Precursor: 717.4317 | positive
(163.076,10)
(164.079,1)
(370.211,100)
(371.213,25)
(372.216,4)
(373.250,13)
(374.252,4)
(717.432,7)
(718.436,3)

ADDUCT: [2M+Na]+
FORMULA: C19H29N3O3
RDBE: 7
SMILES: O=C(CCc1nnc(C2CCCC2)o1)N1CCC2(O)CCCCC2C1
INSTRUMENT: Bruker timsTOF Pro 2
COLLISION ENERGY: 20/40/60 eV combined
CCS: 271.6
